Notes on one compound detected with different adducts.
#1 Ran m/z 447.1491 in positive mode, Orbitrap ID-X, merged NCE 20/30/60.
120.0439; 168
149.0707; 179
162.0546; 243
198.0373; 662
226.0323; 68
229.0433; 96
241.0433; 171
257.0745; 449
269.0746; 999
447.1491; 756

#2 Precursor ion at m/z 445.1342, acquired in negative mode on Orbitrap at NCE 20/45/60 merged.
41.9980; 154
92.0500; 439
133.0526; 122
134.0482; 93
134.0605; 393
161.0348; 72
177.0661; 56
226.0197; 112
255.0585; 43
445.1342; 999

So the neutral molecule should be 446.1418 from 447.1491 as [M+H]+, 446.1415 from 445.1342 as [M-H]-.
Empirical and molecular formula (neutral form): C24H22N4O3S. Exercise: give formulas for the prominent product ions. from the [M+H]+ precursor, 269.0746 C15H13N2OS+, 257.0745 C14H13N2OS+, 198.0373 C12H8NS+, 162.0546 C9H8NO2+, 149.0707 C8H9N2O+. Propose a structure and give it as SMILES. CCN1C(=O)c2cccnc2Sc2cc(CNC(=O)c3ccc(NC(C)=O)cc3)ccc21. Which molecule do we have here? 4-ACETAMIDO-N-[(6-ETHYL-5-OXO-5,6-DIHYDROPYRIDO[2,3-B][1,5]BENZOTHIAZEPIN-9-YL)METHYL]BENZAMIDE.
